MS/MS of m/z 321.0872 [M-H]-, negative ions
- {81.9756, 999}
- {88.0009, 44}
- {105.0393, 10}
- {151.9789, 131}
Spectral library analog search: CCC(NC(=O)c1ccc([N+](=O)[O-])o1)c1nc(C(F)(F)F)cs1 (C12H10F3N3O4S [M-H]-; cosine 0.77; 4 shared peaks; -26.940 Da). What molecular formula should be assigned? C13H17F3N2O2S. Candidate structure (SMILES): CC(C(=O)NCc1nc(C(F)(F)F)cs1)C1CCOCC1. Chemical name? 2-(oxan-4-yl)-N-{[4-(trifluoromethyl)-1,3-thiazol-2-yl]methyl}propanamide. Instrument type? Bruker timsTOF Pro 2. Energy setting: 60 eV. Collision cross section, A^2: 182.5.
